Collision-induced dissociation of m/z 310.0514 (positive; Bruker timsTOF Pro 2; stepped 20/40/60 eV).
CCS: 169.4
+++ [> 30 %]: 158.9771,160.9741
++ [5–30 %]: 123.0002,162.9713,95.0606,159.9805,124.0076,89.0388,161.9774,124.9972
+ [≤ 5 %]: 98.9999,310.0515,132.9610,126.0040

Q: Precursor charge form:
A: [M+H]+
Q: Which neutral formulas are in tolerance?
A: C14H13Cl2N3O (+1.8 ppm), C7H17FNO7PS (-2.0 ppm), C12H18Cl2NO2P (-3.6 ppm), C9H15N3O5S2 (-3.8 ppm); 72 CHNOPSFCl formulas within 10 ppm
Q: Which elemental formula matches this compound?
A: C14H13Cl2N3O
Q: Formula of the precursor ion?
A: C14H14Cl2N3O+
Q: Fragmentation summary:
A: 158.9771 C7H5Cl2+; 124.0076 C7H5Cl+; 123.0002 C7H4Cl+; 95.0606 C5H7N2+; 89.0388 C7H5+
Q: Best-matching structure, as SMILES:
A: Cc1cnc(C(=O)N(C)Cc2ccc(Cl)c(Cl)c2)cn1
